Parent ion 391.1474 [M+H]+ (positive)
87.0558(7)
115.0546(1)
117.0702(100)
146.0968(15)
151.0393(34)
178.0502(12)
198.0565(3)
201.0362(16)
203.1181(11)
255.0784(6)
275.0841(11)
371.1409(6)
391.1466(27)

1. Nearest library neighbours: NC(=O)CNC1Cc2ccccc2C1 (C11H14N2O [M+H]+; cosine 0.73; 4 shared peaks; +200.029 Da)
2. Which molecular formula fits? C20H20F2N2O4
3. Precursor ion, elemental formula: C20H21F2N2O4+
4. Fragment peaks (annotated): 201.0362 C9H7F2O3+, 151.0393 C8H7O3+, 117.0702 C9H9+
5. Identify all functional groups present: urea; benzene ring
6. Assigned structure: CN(C(=O)NCc1cc2c(cc1OC(F)F)OCO2)C1CCc2ccccc21
7. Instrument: Bruker timsTOF Pro 2
8. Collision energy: 20 eV
9. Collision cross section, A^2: 185.9
